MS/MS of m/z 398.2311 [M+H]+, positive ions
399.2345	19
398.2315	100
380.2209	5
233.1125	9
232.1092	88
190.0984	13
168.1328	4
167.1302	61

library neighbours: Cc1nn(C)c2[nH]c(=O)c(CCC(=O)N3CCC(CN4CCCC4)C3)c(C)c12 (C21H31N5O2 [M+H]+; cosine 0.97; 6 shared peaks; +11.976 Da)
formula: C20H27N7O2
fragments: 380.2209 C20H26N7O+, 232.1092 C12H14N3O2+, 190.0984 C10H12N3O+, 167.1302 C8H15N4+
smiles: Cc1cc(CNC(=O)CCc2c(C)c3c(C)nn(C)c3[nH]c2=O)nc(N(C)C)n1
instrument: Bruker timsTOF Pro 2
collision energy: 20 eV
ccs: 201.6
